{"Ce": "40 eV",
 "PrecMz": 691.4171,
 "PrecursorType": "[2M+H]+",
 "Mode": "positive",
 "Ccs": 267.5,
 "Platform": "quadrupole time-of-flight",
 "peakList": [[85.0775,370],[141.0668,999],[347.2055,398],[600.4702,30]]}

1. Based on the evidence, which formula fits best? C19H27N3O3
2. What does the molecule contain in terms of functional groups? amide, lactam, secondary amine, benzene ring, piperazine, morpholine
3. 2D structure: Cc1ccc(C)cc1C1CN(C(=O)CN2CCNCC2=O)C(C)CO1
